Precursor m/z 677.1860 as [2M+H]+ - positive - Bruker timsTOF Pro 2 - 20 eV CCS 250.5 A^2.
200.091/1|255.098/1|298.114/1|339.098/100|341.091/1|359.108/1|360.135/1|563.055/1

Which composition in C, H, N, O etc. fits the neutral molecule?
C16H16F2N2O2S
Top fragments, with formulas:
339.098 C16H17F2N2O2S+
Compound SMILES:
O=C(NCc1ccsc1)N1CCOC(c2ccc(F)c(F)c2)C1
What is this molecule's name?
2-(3,4-difluorophenyl)-N-[(thiophen-3-yl)methyl]morpholine-4-carboxamide
